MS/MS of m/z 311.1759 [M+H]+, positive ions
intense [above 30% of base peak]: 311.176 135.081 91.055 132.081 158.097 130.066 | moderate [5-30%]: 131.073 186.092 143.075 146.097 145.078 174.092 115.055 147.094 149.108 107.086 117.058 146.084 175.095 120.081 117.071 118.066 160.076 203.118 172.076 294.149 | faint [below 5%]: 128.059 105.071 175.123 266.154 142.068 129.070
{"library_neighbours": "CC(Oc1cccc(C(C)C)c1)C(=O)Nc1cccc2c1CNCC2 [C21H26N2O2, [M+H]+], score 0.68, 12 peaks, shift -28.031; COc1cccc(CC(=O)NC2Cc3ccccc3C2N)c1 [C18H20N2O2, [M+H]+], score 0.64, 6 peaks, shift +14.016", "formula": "C19H22N2O2", "groups": "amide, secondary amine, benzene ring", "smiles": "c12cccc(NC(=O)C(C)Oc3cccc(C)c3)c1CCNC2", "name": "2-(3-methylphenoxy)-N-(1,2,3,4-tetrahydroisoquinolin-5-yl)propanamide", "instrument": "Bruker timsTOF Pro 2", "collision_energy": "stepped 20/40/60 eV", "ccs": "186.4"}
